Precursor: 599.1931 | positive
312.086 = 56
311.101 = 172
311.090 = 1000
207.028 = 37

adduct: [2M+Na]+
formula: C14H13FN4O2
rdbe: 10
name: 4-[1-(4-fluorophenyl)-1H-pyrazole-3-carbonyl]piperazin-2-one
smiles: O=C1CN(C(=O)c2ccn(-c3ccc(F)cc3)n2)CCN1
instrument: Bruker timsTOF Pro 2
collision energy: 40 eV
ccs: 237.3
